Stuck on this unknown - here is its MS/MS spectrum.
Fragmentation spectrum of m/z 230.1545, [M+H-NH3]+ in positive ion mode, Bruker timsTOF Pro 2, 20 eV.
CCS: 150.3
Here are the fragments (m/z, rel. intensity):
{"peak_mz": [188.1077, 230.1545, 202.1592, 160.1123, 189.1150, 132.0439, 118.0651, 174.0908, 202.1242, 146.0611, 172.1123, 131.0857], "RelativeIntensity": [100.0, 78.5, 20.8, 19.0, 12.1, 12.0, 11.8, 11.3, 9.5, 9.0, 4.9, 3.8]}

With [M+H-NH3]+ as the ion type, we get M = 230.1545 + 16.0193 = 246.1738.
5 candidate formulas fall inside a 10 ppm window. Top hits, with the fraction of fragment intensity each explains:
C15H22N2O +2.3 ppm, 100%
C12H23FN2O2 -2.4 ppm, 18%
C8H19FN8 +8.5 ppm, 76%
Only C15H22N2O explains m/z 202.1592, assigning it to C14H20N+; C8H19FN8 does not.
Best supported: C15H22N2O, mass error +2.3 ppm, RDBE 6.
Can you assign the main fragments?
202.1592 C14H20N+, loss of carbon monoxide (CO)
189.1150 C12H15NO+, loss of C3H5
188.1077 C12H14NO+, loss of propene (C3H6)
160.1123 C11H14N+, loss of C4H6O
132.0439 C8H6NO+, loss of C7H14
Observed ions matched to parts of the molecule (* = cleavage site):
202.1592 *C1CC(C)N(CC(C)C)c2ccccc21
189.1150 *CN1c2ccccc2C(C(*)=O)CC1C
188.1077 *CN1c2ccccc2C(C(*)=O)CC1C
160.1123 *CN1c2ccccc2C(*)CC1C
Verdict: CC(C)CN1c2ccccc2C(C(N)=O)CC1C (formula C15H22N2O).
